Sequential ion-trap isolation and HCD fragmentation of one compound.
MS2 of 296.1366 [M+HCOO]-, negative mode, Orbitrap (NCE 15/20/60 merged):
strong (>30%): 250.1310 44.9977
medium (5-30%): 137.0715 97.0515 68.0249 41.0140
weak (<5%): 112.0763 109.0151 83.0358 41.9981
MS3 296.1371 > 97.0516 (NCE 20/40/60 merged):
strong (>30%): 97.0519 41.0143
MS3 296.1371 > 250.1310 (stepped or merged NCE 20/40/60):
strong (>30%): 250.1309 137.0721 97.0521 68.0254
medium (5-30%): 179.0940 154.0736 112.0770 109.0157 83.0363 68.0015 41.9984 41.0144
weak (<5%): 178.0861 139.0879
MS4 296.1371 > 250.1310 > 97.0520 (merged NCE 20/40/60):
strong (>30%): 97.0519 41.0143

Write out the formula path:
C12H18N5O4- -(C9H13NO4)-> C3H5N4-
C12H18N5O4- -(CH2O2)-> C11H16N5O2- -(C8H11NO2)-> C3H5N4-
Q: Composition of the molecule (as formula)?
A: C11H17N5O2
Q: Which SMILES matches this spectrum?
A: CNC(=O)Cn1cnc(NC(=O)CCC2CC2)n1
